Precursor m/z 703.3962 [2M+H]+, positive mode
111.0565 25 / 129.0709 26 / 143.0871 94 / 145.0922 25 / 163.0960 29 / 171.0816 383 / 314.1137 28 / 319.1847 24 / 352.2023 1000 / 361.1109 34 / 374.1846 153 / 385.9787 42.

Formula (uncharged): C21H25N3O2. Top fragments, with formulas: 171.0816 C12H11O+, 143.0871 C11H11+. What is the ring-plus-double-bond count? 11. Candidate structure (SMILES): CC(C)C(NC(=O)C1CC12CCc1ccccc12)c1nc(C2CC2)no1. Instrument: Bruker timsTOF Pro 2. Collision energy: stepped 20/40/60 eV. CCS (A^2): 255.9.
